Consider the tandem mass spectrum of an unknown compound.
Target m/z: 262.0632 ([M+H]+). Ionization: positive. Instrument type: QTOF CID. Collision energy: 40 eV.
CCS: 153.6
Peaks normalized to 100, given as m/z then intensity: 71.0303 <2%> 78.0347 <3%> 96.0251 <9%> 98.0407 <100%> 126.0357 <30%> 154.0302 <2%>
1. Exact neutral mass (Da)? 261.0550
2. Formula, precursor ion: C12H9FN3O3+
3. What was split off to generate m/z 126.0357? C6H4N2O2
4. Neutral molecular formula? C12H8FN3O3
5. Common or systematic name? 5-fluoro-1-{[3-(furan-3-yl)-1,2,4-oxadiazol-5-yl]methyl}-1,2-dihydropyridin-2-one
6. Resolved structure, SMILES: O=c1ccc(F)cn1Cc1nc(-c2ccoc2)no1
